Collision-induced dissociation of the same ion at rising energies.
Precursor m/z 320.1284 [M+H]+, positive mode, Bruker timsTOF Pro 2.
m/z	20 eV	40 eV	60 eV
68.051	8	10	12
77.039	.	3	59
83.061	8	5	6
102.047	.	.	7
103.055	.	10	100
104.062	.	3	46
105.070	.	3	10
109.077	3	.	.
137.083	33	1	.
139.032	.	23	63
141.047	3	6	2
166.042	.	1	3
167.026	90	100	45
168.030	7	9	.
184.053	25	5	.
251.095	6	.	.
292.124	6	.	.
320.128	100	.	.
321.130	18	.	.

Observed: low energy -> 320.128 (C15H19ClN5O+) base peak; high energy -> 103.055 (C8H7+) base peak.
Q: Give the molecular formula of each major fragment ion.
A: 184.053 C9H11ClNO+; 167.026 C9H8ClO+; 139.032 C8H8Cl+; 137.083 C6H9N4+; 105.070 C8H9+; 104.062 C8H8+; 103.055 C8H7+; 77.039 C6H5+
Q: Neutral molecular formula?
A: C15H18ClN5O
Q: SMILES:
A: Cc1cc(Cl)c(C(=O)NC2CNCC2n2ccnn2)cc1C
